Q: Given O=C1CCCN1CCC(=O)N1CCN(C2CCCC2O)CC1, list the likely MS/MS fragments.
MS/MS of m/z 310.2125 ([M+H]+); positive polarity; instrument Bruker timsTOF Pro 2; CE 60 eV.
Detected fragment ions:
[(68.050 4%) [C4H6N+];(69.034 9%) [C4H5O+];(70.066 29%) [C4H8N+];(86.060 5%) [C4H8NO+];(87.092 3%) [C4H11N2+];(98.060 100%) [C5H8NO+]]
Ion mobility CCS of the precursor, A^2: 167.8
